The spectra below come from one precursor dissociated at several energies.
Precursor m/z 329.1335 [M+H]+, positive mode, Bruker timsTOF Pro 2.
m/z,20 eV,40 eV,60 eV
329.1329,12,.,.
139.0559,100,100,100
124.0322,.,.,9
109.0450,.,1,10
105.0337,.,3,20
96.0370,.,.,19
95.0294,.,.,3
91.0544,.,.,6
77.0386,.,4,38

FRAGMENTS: 139.0559 C8H8FO+; 105.0337 C7H5O+; 96.0370 C6H5F+; 77.0386 C6H5+
FORMULA: C15H21FN2O3S
SMILES: c1(OC)ccc(CN2CCC(S(=O)(=O)NC3CC3)C2)cc1F
